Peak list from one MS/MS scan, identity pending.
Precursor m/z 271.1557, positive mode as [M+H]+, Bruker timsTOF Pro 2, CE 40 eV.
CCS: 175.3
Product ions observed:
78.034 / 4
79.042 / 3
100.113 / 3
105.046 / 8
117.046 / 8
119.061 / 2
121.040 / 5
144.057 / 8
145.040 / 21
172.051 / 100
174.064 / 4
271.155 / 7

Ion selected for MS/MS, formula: C15H19N4O+
Give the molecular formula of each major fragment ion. 172.051 C9H6N3O+, 145.040 C8H5N2O+, 144.057 C8H6N3+, 121.040 C6H5N2O+, 79.042 C5H5N+, 78.034 C5H4N+
How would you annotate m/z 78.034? C5H4N+
The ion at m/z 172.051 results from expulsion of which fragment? C6H13N
Elemental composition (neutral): C15H18N4O
Assigned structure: CC1CCN(C(=O)c2cnn(-c3cccnc3)c2)CC1
What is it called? 3-[4-(4-methylpiperidine-1-carbonyl)-1H-pyrazol-1-yl]pyridine
